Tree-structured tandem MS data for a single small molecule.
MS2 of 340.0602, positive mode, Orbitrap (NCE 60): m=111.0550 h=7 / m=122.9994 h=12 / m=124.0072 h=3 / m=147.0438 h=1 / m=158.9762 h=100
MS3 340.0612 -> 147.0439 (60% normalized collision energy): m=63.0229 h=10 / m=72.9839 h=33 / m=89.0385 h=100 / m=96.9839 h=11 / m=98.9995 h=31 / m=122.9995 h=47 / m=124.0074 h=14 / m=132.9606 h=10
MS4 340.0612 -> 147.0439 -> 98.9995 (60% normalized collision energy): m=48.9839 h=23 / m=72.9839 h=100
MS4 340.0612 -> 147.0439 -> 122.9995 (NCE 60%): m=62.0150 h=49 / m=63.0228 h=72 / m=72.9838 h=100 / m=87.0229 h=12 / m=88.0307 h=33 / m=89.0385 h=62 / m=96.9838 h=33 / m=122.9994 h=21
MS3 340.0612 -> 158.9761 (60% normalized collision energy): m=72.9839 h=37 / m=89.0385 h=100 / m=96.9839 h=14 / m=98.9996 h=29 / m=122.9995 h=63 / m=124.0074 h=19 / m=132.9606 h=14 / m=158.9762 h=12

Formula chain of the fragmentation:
C15H16Cl2N3O2+ -(C8H11N3O2)-> C7H5Cl2+
1. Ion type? [M+H]+
2. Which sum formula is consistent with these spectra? C15H15Cl2N3O2
3. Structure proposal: CCN(Cc1ccc(Cl)c(Cl)c1)C(=O)c1ccnc(OC)n1
